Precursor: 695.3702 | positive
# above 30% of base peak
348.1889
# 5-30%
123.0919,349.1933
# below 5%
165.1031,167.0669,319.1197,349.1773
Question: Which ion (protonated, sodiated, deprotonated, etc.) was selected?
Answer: [2M+H]+
Question: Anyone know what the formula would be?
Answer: C19H23F2N3O
Question: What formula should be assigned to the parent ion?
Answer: C38H47F4N6O2+
Question: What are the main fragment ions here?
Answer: 123.0919 C7H11N2+
Question: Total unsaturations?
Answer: 9
Question: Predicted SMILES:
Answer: Cc1n[nH]c(C)c1C(C)CC(=O)NCC1(c2c(F)cccc2F)CC1
Question: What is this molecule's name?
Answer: N-{[1-(2,6-difluorophenyl)cyclopropyl]methyl}-3-(3,5-dimethyl-1H-pyrazol-4-yl)butanamide
Question: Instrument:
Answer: Bruker timsTOF Pro 2
Question: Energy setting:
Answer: 40 eV
Question: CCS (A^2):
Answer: 257.7
